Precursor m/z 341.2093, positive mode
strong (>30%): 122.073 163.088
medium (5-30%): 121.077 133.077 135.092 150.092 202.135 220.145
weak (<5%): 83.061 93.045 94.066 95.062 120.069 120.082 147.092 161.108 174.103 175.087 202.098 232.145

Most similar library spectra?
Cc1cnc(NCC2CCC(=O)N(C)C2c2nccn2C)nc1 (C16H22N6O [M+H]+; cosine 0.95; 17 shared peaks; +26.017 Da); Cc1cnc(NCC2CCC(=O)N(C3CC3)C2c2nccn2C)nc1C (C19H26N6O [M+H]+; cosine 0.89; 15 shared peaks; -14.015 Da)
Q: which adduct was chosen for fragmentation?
[M+H]+
Calculate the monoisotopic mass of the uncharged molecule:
340.2012
Which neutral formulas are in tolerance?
C18H24N6O (+2.5 ppm), C17H29ClN4O (-2.8 ppm), C16H34FO2PS (+5.6 ppm); 33 CHNOPSFCl formulas within 10 ppm
Provide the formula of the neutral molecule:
C18H24N6O
Label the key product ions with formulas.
163.088 C9H11N2O+; 122.073 C6H8N3+; 121.077 C7H9N2+
What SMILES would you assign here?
C1CC(=O)N(C2CC2)C(c2nccn2C)C1CNc1ncc(C)cn1
Assigned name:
(5R,6S)-1-cyclopropyl-6-(1-methyl-1H-imidazol-2-yl)-5-{[(5-methylpyrimidin-2-yl)amino]methyl}piperidin-2-one
Instrument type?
Bruker timsTOF Pro 2
Energy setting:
40 eV
CCS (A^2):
178.5
